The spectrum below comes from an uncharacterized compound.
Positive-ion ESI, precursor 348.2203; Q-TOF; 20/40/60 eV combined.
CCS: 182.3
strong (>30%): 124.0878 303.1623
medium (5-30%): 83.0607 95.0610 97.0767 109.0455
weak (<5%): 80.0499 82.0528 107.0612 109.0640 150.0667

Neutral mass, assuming [M+H]+: 348.2203 - 1.0073 = 347.2130 Da.
Formula: C18H26FN5O, +2.5 ppm, RDBE 8 (one of 18 candidates at 10 ppm).
How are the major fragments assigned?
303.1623 C16H20FN4O+, loss of dimethylamine or ethylamine (C2H7N)
109.0455 C7H6F+, loss of C11H21N5O; fluorobenzyl
97.0767 C5H9N2+, loss of C13H18FN3O
83.0607 C4H7N2+, loss of C14H20FN3O
82.0528 C4H6N2+, loss of C14H21FN3O
80.0499 C5H6N+, loss of C13H21FN4O
Putative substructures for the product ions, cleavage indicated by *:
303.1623 *C(CNC(=O)NCCCc1cccc(F)c1)c1cnn(C)c1
109.0455 *Cc1cccc(F)c1
97.0767 *C(*)c1cnn(C)c1
83.0607 *c1cnn(C)c1
These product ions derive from CN(C)C(CNC(=O)NCCCc1cccc(F)c1)c1cnn(C)c1, molecular formula C18H26FN5O.
